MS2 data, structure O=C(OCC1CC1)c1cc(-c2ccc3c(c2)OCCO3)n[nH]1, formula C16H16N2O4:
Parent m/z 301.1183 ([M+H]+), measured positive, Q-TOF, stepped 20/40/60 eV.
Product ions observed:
m/e | Relative
91.0548 | 4
102.0343 | 3
146.0603 | 5
148.0396 | 15
174.0553 | 30
229.0615 | 100
247.0721 | 5
301.1193 | 6
